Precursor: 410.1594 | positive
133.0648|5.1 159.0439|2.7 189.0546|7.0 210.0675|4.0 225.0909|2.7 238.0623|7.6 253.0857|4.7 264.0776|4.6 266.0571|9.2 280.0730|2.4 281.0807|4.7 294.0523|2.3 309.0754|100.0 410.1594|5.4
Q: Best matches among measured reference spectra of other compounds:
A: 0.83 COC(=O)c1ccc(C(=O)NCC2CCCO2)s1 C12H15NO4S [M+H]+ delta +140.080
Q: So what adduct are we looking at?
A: [M+H]+
Q: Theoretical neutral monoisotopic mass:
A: 409.1525
Q: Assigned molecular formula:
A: C23H23NO6
Q: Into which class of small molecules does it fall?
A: 1-benzopyrans
Q: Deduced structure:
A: COc1ccc2c(=O)c(Oc3ccc(C(=O)NCC4CCCO4)cc3)c(C)oc2c1
Q: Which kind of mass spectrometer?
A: Orbitrap ID-X
Q: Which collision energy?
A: NCE 20/30/60 merged
